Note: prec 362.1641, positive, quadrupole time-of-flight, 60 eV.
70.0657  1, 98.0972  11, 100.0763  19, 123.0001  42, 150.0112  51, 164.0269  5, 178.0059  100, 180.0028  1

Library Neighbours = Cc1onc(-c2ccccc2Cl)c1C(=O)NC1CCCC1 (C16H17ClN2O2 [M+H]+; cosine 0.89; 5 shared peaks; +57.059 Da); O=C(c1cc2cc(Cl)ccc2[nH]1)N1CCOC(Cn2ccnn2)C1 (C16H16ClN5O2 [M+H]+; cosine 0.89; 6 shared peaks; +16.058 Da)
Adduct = [M+H]+
Formula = C19H24ClN3O2
Precursor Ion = C19H25ClN3O2+
Fragments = 178.0059 C9H5ClNO+, 150.0112 C8H5ClN+, 100.0763 C5H10NO+
Diagnostic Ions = 100.0763 = methylene-morpholinium
Smiles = O=C(c1cc2ccc(Cl)cc2[nH]1)N1CCCC(CN2CCOCC2)C1
